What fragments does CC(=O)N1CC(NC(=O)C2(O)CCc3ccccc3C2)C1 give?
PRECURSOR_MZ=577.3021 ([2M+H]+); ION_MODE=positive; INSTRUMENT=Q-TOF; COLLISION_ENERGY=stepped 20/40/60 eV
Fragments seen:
116.0714 / 71 = C5H10NO2+;
129.0702 / 28 = C10H9+;
141.0668 / 43 = C6H9N2O2+;
157.0656 / 77 = C11H9O+;
212.1088 / 43 = C14H14NO+;
229.1347 / 27 = C14H17N2O+;
230.1178 / 46 = C14H16NO2+;
248.1284 / 24;
271.1441 / 248 = C16H19N2O2+;
289.1547 / 999 = C16H21N2O3+
CCS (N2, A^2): 237.5
